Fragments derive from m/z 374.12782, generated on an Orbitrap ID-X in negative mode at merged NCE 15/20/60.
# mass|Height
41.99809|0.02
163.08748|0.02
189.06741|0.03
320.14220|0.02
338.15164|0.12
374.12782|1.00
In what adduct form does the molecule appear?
[M+Cl]-
Which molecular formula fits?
C19H21N3O3
Product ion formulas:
338.15164 C19H20N3O3-
Connectivity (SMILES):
C1c2ccccc2C(NC(=O)NCCNC(=O)c2ccccc2)C1O
